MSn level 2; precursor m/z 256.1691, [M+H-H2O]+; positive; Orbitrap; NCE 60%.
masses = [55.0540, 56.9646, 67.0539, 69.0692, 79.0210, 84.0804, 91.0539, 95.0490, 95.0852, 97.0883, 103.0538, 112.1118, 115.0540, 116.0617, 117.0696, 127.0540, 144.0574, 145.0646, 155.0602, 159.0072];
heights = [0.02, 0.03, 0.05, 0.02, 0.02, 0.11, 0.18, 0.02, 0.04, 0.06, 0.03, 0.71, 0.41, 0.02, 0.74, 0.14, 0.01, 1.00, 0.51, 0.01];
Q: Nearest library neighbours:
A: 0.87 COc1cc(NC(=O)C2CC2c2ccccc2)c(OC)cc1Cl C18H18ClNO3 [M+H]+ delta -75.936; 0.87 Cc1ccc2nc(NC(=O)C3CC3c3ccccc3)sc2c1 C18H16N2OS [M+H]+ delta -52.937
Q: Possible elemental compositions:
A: C7H21F2N7O2 (-0.3 ppm), C12H24ClN5 (+1.3 ppm), C17H23NO2 (-1.8 ppm), C10H20FN7O (+3.9 ppm); 6 CHNOPSFCl formulas within 5 ppm
Q: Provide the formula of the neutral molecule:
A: C17H23NO2
Q: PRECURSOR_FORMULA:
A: C17H22NO+
Q: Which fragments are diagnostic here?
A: 91.0539 = benzyl/tropylium
Q: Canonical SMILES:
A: CC(C)(O)C1CCCN1C(=O)C1CC1c1ccccc1
